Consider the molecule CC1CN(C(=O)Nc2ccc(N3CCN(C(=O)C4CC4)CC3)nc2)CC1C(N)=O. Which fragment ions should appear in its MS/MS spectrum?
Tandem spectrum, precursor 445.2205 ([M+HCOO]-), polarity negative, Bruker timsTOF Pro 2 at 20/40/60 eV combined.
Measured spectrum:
mz: [84.046, 127.088, 399.215, 400.208]
abundance: [13, 100, 80, 4]
annotation: ["C4H6NO-", "C6H11N2O-", "C20H27N6O3-", null]
CCS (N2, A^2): 223.0
